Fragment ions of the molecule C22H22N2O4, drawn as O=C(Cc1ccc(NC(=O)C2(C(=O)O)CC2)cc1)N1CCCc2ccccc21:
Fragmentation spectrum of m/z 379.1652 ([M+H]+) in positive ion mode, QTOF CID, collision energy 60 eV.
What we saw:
#m/z, Relative intensity [%], annotation
106.066, 100, C7H8N+
132.046, 24, C8H6NO+
200.072, 14, C12H10NO2+
134.097, 11, C9H12N+
95.014, 10, C5H3O2+
113.024, 7, C5H5O3+
77.039, 5, C6H5+
186.056, 3, C11H8NO2+
CCS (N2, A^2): 200.2
